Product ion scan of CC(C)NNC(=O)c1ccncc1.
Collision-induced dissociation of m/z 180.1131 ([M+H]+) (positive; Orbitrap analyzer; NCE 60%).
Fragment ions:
41.0384:99[C3H5+] 43.0541:69[C3H7+] 51.0227:317 66.0335:80 78.0334:739[C5H4N+] 79.0413:999[C5H5N+] 80.0491:222[C5H6N+] 93.0444:188[C5H5N2+] 106.0284:117[C6H4NO+] 108.0440:64[C6H6NO+] 120.0553:57[C6H6N3+] 121.0393:371[C6H5N2O+]
